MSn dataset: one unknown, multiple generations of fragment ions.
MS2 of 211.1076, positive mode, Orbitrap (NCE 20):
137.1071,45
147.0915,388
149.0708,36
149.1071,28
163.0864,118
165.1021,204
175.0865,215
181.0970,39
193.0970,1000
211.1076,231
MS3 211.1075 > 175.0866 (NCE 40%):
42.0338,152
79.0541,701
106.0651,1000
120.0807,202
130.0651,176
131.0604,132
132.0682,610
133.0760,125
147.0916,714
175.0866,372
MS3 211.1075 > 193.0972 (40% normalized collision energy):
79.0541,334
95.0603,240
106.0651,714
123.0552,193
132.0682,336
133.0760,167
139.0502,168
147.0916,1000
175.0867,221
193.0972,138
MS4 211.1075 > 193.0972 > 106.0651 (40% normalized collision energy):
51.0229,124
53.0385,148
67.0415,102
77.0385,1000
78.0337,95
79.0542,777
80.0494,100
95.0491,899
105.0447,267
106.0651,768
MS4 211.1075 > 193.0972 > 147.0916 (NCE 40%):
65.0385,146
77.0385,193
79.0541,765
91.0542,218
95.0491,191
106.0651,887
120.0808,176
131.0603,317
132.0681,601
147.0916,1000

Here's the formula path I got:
C10H15N2O3+ -(H4O2)-> C10H11N2O+
C10H15N2O3+ -(H2O)-> C10H13N2O2+ -(C3H5NO2)-> C7H8N+
C10H15N2O3+ -(H2O)-> C10H13N2O2+ -(CH2O2)-> C9H11N2+
Question: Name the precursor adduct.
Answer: [M+H]+
Question: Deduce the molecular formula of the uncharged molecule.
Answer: C10H14N2O3
Question: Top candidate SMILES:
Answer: C1(c2nn(C)cc2C(=O)O)CCOCC1
